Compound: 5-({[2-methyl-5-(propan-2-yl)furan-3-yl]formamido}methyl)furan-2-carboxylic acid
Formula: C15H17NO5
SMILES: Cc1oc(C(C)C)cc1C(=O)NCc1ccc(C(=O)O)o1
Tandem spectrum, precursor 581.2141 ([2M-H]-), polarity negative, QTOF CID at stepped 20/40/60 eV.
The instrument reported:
mz_values: [96.045, 166.087, 175.064, 246.113, 290.104]
intensity_values: [15, 10, 22, 54, 100]
label: ["C5H6NO-", "C9H12NO2-", "C10H9NO2-", "C14H16NO3-", "C15H16NO5-"]
Collision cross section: 253.5
